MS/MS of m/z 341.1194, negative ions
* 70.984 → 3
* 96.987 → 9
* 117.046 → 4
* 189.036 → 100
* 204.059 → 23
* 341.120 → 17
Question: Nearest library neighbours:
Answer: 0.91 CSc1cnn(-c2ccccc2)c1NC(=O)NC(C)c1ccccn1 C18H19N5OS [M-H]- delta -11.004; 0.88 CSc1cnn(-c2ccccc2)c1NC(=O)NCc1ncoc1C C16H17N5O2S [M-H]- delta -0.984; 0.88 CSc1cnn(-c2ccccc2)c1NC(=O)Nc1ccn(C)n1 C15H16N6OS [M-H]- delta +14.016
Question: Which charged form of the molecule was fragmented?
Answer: [M-H]-
Question: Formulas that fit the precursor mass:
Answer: C12H20F6O4 (+0.3 ppm), C16H18N6OS (+1.2 ppm), C12H18N6O6 (-6.2 ppm), C9H20F5N4O2P (+6.6 ppm), C18H18F4O2 (+7.0 ppm); 71 CHNOPSFCl formulas within 10 ppm
Question: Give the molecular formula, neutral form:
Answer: C16H18N6OS
Question: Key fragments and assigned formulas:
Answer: 204.059 C10H10N3S-
Question: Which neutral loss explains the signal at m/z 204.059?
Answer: C6H7N3O
Question: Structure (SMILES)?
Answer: CSc1cnn(-c2ccccc2)c1NC(=O)NCc1ccnn1C
Question: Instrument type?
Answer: Bruker timsTOF Pro 2
Question: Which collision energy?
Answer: stepped 20/40/60 eV
Question: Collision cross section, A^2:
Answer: 187.9
